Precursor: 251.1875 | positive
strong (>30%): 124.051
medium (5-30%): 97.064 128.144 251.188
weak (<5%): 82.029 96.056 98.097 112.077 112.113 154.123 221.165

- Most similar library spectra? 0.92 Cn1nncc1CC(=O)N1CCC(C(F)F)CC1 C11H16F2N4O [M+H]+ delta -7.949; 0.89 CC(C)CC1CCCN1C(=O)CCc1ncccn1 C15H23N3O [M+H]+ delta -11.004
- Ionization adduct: [M+H]+
- Which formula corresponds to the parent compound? C13H22N4O
- Candidate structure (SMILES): CC1CCN(C(=O)Cc2cnnn2C)CC1(C)C
- Instrument: Bruker timsTOF Pro 2
- CE: 40 eV
- CCS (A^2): 163.8
